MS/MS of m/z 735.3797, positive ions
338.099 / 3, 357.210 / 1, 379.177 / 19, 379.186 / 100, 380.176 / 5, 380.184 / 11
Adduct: [2M+Na]+
Neutral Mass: 356.1961
Formula: C18H24N6O2
Precursor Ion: C36H48N12NaO4+
Instrument: Bruker timsTOF Pro 2
Collision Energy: 40 eV
Ccs: 270.7
